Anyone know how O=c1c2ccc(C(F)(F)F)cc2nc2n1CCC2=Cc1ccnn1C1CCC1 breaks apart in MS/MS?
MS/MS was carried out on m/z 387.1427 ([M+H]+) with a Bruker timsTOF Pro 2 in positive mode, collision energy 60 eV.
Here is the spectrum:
strong (>30%): 252.051 81.046 253.058 265.058 289.059 107.062
medium (5-30%): 119.061 306.086 316.069 188.033 251.044 277.059 292.070 318.081 288.076 197.046
